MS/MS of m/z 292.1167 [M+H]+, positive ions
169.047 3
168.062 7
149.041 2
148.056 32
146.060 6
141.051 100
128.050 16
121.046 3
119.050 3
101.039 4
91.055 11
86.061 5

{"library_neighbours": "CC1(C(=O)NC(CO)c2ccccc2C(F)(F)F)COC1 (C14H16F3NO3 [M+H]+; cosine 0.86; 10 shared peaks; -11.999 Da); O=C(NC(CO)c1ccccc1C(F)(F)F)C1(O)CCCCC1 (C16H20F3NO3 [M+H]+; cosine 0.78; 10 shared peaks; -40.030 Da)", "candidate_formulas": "C13H16F3NO3 (+4.1 ppm), C7H19ClFN5O4 (-5.3 ppm), C11H21N3O2S2 (+6.5 ppm), C16H13N5O (-8.9 ppm); 31 CHNOPSFCl formulas within 10 ppm", "formula": "C13H16F3NO3", "precursor_ion": "C13H17F3NO3+", "rdbe": "5", "smiles": "CC(C)(O)C(=O)NC(CO)c1ccccc1C(F)(F)F", "instrument": "Bruker timsTOF Pro 2", "collision_energy": "40 eV"}
